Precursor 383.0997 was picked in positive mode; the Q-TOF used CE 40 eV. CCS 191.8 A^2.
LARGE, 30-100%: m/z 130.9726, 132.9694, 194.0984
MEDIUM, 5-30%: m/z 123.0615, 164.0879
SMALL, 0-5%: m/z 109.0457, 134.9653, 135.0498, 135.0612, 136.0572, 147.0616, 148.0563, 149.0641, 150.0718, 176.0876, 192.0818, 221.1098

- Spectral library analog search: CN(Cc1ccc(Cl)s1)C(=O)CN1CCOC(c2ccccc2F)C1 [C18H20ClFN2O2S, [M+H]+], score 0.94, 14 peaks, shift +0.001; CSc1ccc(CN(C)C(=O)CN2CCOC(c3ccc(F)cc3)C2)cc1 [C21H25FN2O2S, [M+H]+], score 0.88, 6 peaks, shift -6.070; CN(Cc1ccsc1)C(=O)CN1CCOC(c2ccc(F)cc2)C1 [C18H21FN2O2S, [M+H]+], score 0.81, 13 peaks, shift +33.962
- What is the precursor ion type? [M+H]+
- Assigned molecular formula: C18H20ClFN2O2S
- Give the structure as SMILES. CN(Cc1ccc(Cl)s1)C(=O)CN1CCOC(c2ccc(F)cc2)C1
